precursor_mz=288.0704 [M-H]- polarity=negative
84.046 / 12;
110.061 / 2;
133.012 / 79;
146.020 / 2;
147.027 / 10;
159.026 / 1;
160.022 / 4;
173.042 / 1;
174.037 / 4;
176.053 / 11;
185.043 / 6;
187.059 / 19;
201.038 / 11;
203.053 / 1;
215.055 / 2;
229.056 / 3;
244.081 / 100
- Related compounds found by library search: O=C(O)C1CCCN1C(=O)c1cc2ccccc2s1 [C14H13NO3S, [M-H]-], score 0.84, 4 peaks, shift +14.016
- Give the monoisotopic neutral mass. 289.0773
- Chemical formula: C15H15NO3S
- Can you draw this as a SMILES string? CN(Cc1csc2ccccc12)C(=O)C1(C(=O)O)CC1
- Which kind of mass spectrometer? Bruker timsTOF Pro 2
- CE: 20/40/60 eV combined
- Collision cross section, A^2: 170.4
